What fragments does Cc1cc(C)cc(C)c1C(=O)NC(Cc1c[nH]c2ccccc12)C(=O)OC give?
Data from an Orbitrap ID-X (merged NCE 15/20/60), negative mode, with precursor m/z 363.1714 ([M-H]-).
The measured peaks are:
(41.998 0.04)  (119.086 0.05)  (156.081 0.42)
(158.096 0.03)  (172.076 0.02)  (174.091 0.04)
(202.086 0.89)  (234.112 1.00)  (363.169 0.16)
